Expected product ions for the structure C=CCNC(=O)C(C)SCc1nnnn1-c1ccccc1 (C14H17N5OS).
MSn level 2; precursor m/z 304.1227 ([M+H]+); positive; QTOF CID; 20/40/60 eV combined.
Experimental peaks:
247.065, 21;
163.033, 27;
158.064, 38;
131.061, 100;
119.061, 19;
104.050, 19;
77.039, 19;
70.066, 40
CCS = 170.7
